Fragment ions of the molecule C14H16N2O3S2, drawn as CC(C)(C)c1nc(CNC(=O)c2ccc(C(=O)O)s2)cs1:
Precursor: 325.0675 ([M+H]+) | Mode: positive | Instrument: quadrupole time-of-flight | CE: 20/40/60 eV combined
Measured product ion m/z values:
ABUNDANT (>30%): 98.007 / 154.069 / 325.068
LESS ABUNDANT (5-30%): 70.995 / 110.991 / 154.980 / 156.066
LOW ABUNDANCE (<5%): 82.995 / 100.003 / 112.022
CCS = 176.4
